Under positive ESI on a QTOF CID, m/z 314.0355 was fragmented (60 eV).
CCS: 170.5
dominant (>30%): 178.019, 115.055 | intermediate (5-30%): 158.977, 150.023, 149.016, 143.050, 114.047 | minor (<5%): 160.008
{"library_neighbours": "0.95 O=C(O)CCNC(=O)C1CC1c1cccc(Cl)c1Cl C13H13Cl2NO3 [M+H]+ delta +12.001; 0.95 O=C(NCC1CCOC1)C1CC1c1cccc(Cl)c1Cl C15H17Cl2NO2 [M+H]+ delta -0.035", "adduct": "[M+H]+", "neutral_mass": "313.0272", "formula": "C14H13Cl2NO3", "smiles": "c1cc(Cl)cc(Cl)c1C1CC1C(=O)NC1(C(=O)O)CC1"}
